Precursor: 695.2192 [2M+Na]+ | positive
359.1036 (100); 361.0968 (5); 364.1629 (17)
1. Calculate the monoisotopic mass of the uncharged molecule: 336.1144
2. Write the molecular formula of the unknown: C16H20N2O4S
3. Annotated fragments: 359.1036 C16H20N2NaO4S+
4. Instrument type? Bruker timsTOF Pro 2
5. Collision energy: 40 eV
6. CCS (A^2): 252.2
